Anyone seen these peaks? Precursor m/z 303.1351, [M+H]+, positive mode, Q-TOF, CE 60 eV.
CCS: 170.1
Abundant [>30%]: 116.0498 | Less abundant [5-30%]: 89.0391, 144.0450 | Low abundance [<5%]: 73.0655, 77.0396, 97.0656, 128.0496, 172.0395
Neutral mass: 302.1267. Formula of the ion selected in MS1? C16H19N2O4+. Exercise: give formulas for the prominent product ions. 172.0395 C10H6NO2+; 144.0450 C9H6NO+; 116.0498 C8H6N+. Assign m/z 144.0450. C9H6NO+. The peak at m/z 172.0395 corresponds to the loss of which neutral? C6H13NO2. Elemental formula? C16H18N2O4. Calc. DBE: 9. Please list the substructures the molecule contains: carboxylic acid; amide; benzene ring. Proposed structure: CCC(C)(CC(=O)O)NC(=O)c1coc(-c2ccccc2)n1. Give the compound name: 3-methyl-3-[(2-phenyl-1,3-oxazol-4-yl)formamido]pentanoic acid.
